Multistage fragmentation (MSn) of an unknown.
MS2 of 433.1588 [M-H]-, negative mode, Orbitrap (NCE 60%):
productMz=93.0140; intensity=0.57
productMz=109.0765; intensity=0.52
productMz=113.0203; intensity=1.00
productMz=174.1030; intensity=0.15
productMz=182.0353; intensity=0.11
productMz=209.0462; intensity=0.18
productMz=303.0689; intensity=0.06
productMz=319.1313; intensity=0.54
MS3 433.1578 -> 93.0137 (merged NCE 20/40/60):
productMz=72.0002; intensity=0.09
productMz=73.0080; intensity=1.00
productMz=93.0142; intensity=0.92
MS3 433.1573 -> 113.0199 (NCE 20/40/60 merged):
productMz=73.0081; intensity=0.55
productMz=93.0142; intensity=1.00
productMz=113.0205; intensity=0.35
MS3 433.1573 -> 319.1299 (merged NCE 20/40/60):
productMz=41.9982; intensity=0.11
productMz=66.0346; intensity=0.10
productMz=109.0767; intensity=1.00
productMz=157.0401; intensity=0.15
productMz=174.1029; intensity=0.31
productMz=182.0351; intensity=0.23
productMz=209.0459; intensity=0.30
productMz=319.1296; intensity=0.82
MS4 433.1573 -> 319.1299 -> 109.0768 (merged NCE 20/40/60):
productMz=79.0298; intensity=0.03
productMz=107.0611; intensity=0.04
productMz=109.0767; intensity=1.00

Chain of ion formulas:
C23H19F2N6O- -(C17H17FN6O)-> C6H2F-
C23H19F2N6O- -(C17H16N6O)-> C6H3F2-
What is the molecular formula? C23H20F2N6O
Which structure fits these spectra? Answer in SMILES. Cc1nn(-c2ccc(Nc3ccc(NC(=O)c4c(F)cccc4F)cc3)nn2)c(C)c1C
